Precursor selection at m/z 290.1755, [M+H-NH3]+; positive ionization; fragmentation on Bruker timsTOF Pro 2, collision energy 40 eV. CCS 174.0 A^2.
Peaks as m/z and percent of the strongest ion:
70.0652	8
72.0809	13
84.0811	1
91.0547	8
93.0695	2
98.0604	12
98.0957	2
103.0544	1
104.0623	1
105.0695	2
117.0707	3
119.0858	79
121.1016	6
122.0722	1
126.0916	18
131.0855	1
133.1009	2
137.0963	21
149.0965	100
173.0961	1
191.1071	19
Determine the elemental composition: C17H26N2O3
Output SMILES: C(COc1cc(C)cc(C)c1C)C(=O)NCC(C)(C)C(N)=O
